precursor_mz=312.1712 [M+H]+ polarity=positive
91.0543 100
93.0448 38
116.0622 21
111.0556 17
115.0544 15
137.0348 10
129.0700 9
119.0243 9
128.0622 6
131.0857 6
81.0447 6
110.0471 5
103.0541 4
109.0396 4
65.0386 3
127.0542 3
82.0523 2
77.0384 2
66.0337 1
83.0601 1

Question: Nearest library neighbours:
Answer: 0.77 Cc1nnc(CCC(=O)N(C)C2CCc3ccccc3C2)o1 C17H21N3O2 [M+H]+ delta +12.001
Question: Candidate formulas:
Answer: C18H21N3O2 (+1.8 ppm), C8H22FN9OS (-4.1 ppm), C13H27FNO4P (-7.2 ppm), C14H27ClFNO3 (-7.8 ppm), C11H26FN5S2 (+8.2 ppm); 26 CHNOPSFCl formulas within 10 ppm
Question: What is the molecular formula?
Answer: C18H21N3O2
Question: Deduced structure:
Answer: CCOc1ncccc1NC(=O)NC(c1ccccc1)C1CC1
Question: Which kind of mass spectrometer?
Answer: Bruker timsTOF Pro 2
Question: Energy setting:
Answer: 60 eV
Question: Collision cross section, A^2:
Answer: 175.4
